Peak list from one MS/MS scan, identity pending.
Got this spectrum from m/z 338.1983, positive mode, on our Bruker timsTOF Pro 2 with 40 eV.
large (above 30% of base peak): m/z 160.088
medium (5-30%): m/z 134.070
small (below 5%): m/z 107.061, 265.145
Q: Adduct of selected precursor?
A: [M+H]+
Q: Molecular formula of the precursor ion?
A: C19H24N5O+
Q: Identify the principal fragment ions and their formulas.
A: 160.088 C9H10N3+, 134.070 C7H8N3+
Q: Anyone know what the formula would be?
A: C19H23N5O
Q: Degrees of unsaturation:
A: 11
Q: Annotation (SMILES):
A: CCNC(=O)c1ccc(NCc2cn3c(C)cc(C)nc3n2)c(C)c1
